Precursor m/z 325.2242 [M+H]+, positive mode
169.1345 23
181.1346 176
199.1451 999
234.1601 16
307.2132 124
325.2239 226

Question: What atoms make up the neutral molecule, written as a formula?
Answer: C16H28N4O3
Question: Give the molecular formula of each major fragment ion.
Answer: 307.2132 C16H27N4O2+; 199.1451 C10H19N2O2+; 181.1346 C10H17N2O+
Question: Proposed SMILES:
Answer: CC(C)Cc1noc(CN2CCCC(O)(CC(=O)N(C)C)C2)n1
Question: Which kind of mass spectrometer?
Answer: Bruker timsTOF Pro 2
Question: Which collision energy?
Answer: 20 eV
Question: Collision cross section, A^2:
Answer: 181.4
